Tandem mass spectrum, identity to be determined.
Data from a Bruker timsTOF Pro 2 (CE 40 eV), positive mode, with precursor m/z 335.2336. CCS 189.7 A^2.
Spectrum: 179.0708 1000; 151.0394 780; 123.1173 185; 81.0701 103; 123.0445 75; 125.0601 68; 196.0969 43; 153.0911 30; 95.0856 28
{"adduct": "[M+H]+", "formula": "C19H30N2O3", "smiles": "CCOc1ccc(C(=O)NC2CC(C)(C)NC(C)(C)C2)cc1OC", "name": "4-ethoxy-3-methoxy-N-(2,2,6,6-tetramethylpiperidin-4-yl)benzamide"}
